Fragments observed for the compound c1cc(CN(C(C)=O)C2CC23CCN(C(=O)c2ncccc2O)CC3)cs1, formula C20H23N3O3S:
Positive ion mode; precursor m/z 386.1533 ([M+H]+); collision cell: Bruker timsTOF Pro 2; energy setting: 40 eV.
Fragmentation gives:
mz = [97.011, 108.082, 110.097, 122.025, 126.038, 151.051]
intensity = [999, 31, 21, 63, 84, 68]
label = ["C5H5S+", "C7H10N+", "C7H12N+", "C6H4NO2+", "C6H8NS+", "C7H7N2O2+"]
